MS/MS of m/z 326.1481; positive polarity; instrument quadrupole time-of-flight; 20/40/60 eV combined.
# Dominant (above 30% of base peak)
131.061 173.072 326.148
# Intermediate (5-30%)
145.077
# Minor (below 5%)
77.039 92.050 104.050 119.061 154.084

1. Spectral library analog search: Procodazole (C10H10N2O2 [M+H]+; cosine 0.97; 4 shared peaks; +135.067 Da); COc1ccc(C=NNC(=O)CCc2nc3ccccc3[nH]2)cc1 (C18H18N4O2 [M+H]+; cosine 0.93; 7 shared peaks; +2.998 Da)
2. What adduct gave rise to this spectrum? [M+H]+
3. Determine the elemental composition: C16H18F3N3O
4. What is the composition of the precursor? C16H19F3N3O+
5. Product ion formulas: 173.072 C10H9N2O+, 154.084 C6H11F3N+, 145.077 C9H9N2+, 131.061 C8H7N2+, 104.050 C7H6N+
6. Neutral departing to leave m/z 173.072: C6H10F3N
7. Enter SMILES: O=C(CCc1nc2ccccc2[nH]1)N1CCCC(C(F)(F)F)C1
8. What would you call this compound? 3-(1H-1,3-benzodiazol-2-yl)-1-[3-(trifluoromethyl)piperidin-1-yl]propan-1-one
